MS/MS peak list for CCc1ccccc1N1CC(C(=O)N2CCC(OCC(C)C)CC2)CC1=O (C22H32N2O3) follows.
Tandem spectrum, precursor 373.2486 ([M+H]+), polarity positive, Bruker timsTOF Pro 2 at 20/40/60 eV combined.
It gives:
84.0813 : 3 (C5H10N+)
118.0660 : 13 (C8H8N+)
119.0738 : 59 (C8H9N+)
134.0975 : 100 (C9H12N+)
138.0929 : 4 (C8H12NO+)
184.0975 : 2 (C9H14NO3+)
212.1647 : 4 (C12H22NO2+)
240.1603 : 58 (C13H22NO3+)
299.1754 : 6 (C18H23N2O2+)
373.2497 : 87 (C22H33N2O3+)
CCS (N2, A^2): 199.3
